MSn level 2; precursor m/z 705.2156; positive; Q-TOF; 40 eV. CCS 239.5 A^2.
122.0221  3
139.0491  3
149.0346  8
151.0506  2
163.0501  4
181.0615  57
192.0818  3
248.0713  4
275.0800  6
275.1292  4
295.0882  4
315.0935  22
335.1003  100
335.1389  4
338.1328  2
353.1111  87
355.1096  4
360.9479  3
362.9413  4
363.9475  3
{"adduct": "[2M+H]+", "neutral_mass": "352.1035", "formula": "C17H15F3N2O3", "precursor_ion": "C34H31F6N4O6+", "fragments": "353.1111 C17H16F3N2O3+, 335.1003 C17H14F3N2O2+, 315.0935 C17H13F2N2O2+", "groups": "amide, alcohol, benzene ring, pyridine, pyrrolidine, trifluoromethyl", "smiles": "O=C(c1cccc(=O)[nH]1)N1CC(O)CC1c1ccccc1C(F)(F)F"}
